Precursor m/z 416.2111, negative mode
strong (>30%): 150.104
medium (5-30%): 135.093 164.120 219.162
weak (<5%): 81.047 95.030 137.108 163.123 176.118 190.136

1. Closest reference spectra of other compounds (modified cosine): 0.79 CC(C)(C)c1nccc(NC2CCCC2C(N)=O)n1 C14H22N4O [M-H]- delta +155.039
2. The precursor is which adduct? [M+HCOO]-
3. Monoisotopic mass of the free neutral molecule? 371.2121
4. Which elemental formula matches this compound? C20H26FN5O
5. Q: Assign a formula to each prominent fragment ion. 150.104 C8H12N3-, 135.093 C8H11N2-
6. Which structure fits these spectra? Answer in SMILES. Cc1cc(N2CCN(C(=O)NCc3ccc(F)cc3)CC2)nc(C(C)C)n1
7. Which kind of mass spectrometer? Bruker timsTOF Pro 2
8. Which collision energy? 60 eV
9. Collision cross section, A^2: 213.0
